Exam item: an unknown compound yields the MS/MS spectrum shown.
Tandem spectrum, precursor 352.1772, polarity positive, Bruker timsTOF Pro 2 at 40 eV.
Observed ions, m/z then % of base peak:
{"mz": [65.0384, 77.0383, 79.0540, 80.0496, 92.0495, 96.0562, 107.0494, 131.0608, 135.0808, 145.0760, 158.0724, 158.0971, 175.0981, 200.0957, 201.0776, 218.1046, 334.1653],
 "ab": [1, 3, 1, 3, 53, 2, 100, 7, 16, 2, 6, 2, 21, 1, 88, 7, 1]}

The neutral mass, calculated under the [M+H]+ assumption, is 352.1772 - 1.0073 = 351.1699 Da.
Formula: C19H21N5O2, +1.1 ppm, RDBE 12 (one of 41 candidates at 10 ppm).
With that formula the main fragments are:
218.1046 C10H12N5O+, loss of C9H10O
201.0776 C10H9N4O+, loss of C9H13NO
175.0981 C9H11N4+, loss of C10H11NO2
135.0808 C9H11O+, loss of C10H11N5O
131.0608 C8H7N2+, loss of C11H15N3O2
107.0494 C7H7O+, loss of C12H15N5O
92.0495 C6H6N+, loss of C13H16N4O2
Here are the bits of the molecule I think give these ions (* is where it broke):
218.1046 *NC(=O)Nc1ccn(Cc2ccccn2)n1
201.0776 *C(=O)Nc1ccn(Cc2ccccn2)n1
175.0981 *Nc1ccn(Cc2ccccn2)n1
135.0808 *C(C)Cc1cccc(O)c1
We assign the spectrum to 1-[1-(3-hydroxyphenyl)propan-2-yl]-3-{1-[(pyridin-2-yl)methyl]-1H-pyrazol-3-yl}urea, formula C19H21N5O2, SMILES CC(Cc1cccc(O)c1)NC(=O)Nc1ccn(Cc2ccccn2)n1.
